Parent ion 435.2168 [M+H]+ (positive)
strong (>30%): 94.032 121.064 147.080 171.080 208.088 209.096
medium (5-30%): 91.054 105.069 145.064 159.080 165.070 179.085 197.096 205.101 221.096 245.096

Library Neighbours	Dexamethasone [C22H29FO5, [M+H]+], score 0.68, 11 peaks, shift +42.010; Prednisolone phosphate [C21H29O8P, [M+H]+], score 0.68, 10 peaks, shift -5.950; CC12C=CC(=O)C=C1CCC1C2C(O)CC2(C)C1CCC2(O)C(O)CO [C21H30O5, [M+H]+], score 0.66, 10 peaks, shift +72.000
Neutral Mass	434.2105
Formula	C24H31FO6
Groups	ketone, alcohol, steroid-type tetracycle
Name	flunisolide
Smiles	CC1(C)OC2CC3C4CC(F)C5=CC(=O)C=CC5(C)C4C(O)CC3(C)C2(C(=O)CO)O1
Instrument	Orbitrap ID-X
Collision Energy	NCE 60
